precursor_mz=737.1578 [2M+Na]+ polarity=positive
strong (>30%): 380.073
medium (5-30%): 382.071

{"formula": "C19H16FNO3S", "fragments": "380.073 C19H16FNNaO3S+", "instrument": "Bruker timsTOF Pro 2", "collision_energy": "20 eV", "ccs": "261.4"}
